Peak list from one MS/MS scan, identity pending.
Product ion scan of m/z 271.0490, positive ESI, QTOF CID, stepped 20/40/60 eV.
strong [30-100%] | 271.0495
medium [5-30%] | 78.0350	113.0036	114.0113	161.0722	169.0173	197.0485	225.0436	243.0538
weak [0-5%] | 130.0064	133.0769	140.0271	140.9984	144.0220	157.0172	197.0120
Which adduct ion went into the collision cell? [M+H]+. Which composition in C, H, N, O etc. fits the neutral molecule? C11H11ClN2O4. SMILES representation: O=C(NC1CCOC1C(=O)O)c1ccncc1Cl.
